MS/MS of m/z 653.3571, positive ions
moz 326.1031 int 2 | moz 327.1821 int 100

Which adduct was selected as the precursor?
[2M+H]+
Chemical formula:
C18H22N4O2
What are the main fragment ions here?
327.1821 C18H23N4O2+
Which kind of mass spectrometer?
Bruker timsTOF Pro 2
Collision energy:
20 eV
CCS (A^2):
247.3
